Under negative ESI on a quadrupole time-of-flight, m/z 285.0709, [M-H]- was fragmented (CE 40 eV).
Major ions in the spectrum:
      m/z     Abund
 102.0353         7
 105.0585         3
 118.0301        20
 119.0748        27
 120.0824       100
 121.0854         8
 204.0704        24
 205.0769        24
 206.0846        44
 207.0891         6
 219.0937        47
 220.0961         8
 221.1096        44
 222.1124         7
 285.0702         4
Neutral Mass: 286.0776
Precursor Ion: C15H13N2O2S-
Formula: C15H14N2O2S
Rdbe: 10
Groups: aniline nitrogen; nitrile; sulfonamide; benzene ring
Smiles: CCc1cccc(NS(=O)(=O)c2cccc(C#N)c2)c1
